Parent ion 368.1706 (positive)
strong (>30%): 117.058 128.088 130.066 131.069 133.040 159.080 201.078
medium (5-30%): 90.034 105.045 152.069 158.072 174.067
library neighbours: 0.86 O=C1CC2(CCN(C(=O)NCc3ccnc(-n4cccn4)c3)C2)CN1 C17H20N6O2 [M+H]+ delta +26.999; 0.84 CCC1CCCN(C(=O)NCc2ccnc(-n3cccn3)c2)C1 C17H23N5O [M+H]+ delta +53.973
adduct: [M+H]+
neutral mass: 367.1620
formula: C17H20F3N5O
fragments: 201.078 C10H9N4O+, 174.067 C9H8N3O+, 158.072 C9H8N3+, 152.069 C6H9F3N+, 133.040 C7H5N2O+, 131.069 C7H9F2+, 128.088 C7H11FN+, 90.034 C6H4N+
smiles: CC1(C)C(C(F)(F)F)CCN1C(=O)NCc1ccnc(-n2cccn2)c1
name: 2,2-dimethyl-N-{[2-(1H-pyrazol-1-yl)pyridin-4-yl]methyl}-3-(trifluoromethyl)pyrrolidine-1-carboxamide
instrument: Bruker timsTOF Pro 2
collision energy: 60 eV
